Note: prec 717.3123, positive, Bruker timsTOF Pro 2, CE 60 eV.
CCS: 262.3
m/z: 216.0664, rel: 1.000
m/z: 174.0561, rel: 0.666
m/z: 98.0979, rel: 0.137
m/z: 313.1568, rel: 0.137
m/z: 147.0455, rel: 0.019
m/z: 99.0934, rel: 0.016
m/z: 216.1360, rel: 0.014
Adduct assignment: [2M+H]+. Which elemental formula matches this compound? C19H22N2O5. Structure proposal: Cc1ccc2c(c1)C(=O)N(CCC(=O)NC1(C(=O)O)CCCCC1)C2=O. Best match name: 1-[3-(5-methyl-1,3-dioxo-2,3-dihydro-1H-isoindol-2-yl)propanamido]cyclohexane-1-carboxylic acid.
